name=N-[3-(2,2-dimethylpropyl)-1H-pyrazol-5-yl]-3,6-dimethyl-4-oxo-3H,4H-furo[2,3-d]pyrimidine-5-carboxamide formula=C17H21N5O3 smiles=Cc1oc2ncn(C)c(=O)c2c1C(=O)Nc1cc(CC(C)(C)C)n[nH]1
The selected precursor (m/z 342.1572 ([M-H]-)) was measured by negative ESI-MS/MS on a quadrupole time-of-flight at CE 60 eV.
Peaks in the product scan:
79.0183   82
93.0212   39
105.0338   215
116.0366   101
119.0605   75 C7H7N2-
121.0271   392
122.0351   39 C5H4N3O-
162.1034   705 C9H12N3-
173.0622   37
178.0983   999 C9H12N3O-
185.0484   66
187.0384   448
188.1169   33
201.0543   77
201.0649   34
229.1113   36
230.1282   64
246.1278   28
257.1054   127
300.1215   139
CCS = 193.5
